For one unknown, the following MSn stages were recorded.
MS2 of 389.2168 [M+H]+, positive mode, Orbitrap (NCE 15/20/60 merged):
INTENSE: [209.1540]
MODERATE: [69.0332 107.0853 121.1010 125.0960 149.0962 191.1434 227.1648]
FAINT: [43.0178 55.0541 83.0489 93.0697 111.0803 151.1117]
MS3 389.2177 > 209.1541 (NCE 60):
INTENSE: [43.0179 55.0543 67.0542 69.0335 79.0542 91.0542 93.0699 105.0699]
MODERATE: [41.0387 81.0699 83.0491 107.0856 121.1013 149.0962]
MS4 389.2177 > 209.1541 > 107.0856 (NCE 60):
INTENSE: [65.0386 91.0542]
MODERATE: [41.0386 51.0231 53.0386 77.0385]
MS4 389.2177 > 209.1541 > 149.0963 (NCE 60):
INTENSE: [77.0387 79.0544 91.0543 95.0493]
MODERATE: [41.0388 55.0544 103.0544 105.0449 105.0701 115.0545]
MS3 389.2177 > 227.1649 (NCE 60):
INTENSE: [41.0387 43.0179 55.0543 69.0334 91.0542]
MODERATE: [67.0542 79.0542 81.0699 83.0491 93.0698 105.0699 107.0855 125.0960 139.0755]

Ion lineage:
C19H33O8+ -(C6H12O6)-> C13H21O2+ -(C5H10O2)-> C8H11+
C19H33O8+ -(C6H12O6)-> C13H21O2+ -(C3H8O)-> C10H13O+
C19H33O8+ -(C6H10O5)-> C13H23O3+
{"formula": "C19H32O8", "name": "icariside B5", "smiles": "CC1=CC(=O)CC(C)(C)C1(O)CCC(C)OC1OC(CO)C(O)C(O)C1O", "reported_from": "Sarcandra glabra, Camellia sinensis"}
